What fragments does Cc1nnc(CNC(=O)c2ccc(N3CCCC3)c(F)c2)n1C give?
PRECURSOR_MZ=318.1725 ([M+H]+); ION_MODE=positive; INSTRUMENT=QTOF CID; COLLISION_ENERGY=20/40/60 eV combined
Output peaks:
192.0828  100 C11H11FNO+
164.0877  17 C10H11FN+
318.1732  13 C16H21FN5O+
122.0404  6 C7H5FN+
